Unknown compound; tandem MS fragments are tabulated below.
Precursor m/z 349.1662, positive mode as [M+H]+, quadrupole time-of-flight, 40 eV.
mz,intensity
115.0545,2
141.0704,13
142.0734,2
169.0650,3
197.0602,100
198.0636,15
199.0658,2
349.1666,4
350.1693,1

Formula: C20H20N4O2
SMILES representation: CCc1nnc2n1CCN(C(=O)c1ccc(Oc3ccccc3)cc1)C2
